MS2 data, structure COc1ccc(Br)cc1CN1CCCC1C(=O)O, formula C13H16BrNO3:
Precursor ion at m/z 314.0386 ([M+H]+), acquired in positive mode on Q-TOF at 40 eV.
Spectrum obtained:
pic 89.0397 / 4 (C7H5+)
pic 90.0473 / 9 (C7H6+)
pic 91.0547 / 4 (C7H7+)
pic 92.0630 / 8 (C7H8+)
pic 120.0576 / 5 (C8H8O+)
pic 168.9652 / 100 (C7H6Br+)
pic 170.9811 / 9 (C7H8Br+)
pic 196.9717 / 4
pic 198.9759 / 46 (C8H8BrO+)
Collision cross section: 160.1
